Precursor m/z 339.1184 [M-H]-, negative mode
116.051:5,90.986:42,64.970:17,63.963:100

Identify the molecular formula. C16H21FN2O3S. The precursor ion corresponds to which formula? C16H20FN2O3S-. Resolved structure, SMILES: O=C(NCc1ccc(C2CC2)cc1F)N1CCCS(=O)(=O)CC1. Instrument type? Bruker timsTOF Pro 2. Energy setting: 60 eV. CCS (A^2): 182.7.
